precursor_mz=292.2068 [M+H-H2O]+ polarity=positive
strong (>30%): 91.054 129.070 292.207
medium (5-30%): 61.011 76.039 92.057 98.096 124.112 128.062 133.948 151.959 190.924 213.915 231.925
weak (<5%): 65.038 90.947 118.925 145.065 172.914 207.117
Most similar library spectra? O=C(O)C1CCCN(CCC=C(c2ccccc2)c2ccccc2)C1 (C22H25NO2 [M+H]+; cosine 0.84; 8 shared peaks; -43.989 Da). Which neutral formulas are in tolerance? C18H28FNO2 (-1.0 ppm), C21H27NO (+2.7 ppm), C11H28FN7S (-3.2 ppm), C15H29F2NO3 (-4.7 ppm), C13H31N3O3S (+4.8 ppm); 7 CHNOPSFCl formulas within 5 ppm. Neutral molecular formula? C21H27NO. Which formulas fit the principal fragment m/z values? 129.070 C10H9+, 128.062 C10H8+, 124.112 C8H14N+, 98.096 C6H12N+, 91.054 C7H7+. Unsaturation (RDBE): 9. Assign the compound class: Diphenylmethanes. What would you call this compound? Diphenidol. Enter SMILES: C1CCCN(CCCC(O)(c2ccccc2)c2ccccc2)C1. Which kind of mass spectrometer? Orbitrap ID-X. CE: merged NCE 20/45/60.
